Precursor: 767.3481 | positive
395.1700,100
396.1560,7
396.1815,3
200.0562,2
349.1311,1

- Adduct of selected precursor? [2M+Na]+
- What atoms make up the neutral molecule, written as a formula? C19H24N4O4
- Instrument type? Bruker timsTOF Pro 2
- Energy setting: 60 eV
- CCS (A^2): 264.6
